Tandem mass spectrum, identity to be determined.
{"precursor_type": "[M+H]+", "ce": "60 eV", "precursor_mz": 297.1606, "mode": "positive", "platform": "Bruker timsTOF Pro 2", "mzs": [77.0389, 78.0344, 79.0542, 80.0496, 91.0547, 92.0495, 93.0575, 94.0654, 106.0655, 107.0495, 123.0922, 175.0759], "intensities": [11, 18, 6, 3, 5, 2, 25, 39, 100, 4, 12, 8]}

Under [M+H]+, neutral M equals 297.1606 - 1.0073 = 296.1533 Da.
Tolerance 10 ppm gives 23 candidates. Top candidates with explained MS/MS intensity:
C11H20N8S +0.5 ppm, 95%
C15H21FN2O3 -1.0 ppm, 100%
C18H20N2O2 +2.9 ppm, 100%
C11H17FN8O +8.1 ppm, 97%
C15H24N2O2S -8.5 ppm, 100%
Tie-break: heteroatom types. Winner C18H20N2O2 (+2.9 ppm, RDBE 10); runner-up C15H21FN2O3 needs more element kinds.
Explained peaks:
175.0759 C11H11O2+, loss of C7H10N2
123.0922 C7H11N2+, loss of C11H10O2
106.0655 C7H8N+, loss of C11H13NO2
94.0654 C6H8N+, loss of C12H13NO2
93.0575 C6H7N+, loss of C12H14NO2
91.0547 C7H7+, loss of C11H14N2O2; benzyl/tropylium
79.0542 C6H7+, loss of C12H14N2O2
78.0344 C5H4N+, loss of C13H17NO2
77.0389 C6H5+, loss of C12H16N2O2; phenyl
Fragment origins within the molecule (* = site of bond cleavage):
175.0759 *C(=O)c1ccc2c(c1O)CCCC2
123.0922 *NCCc1cccnc1
106.0655 *CCc1cccnc1
94.0654 *Cc1cccnc1
Best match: O=C(NCCc1cccnc1)c1ccc2c(c1O)CCCC2 [C18H20N2O2]
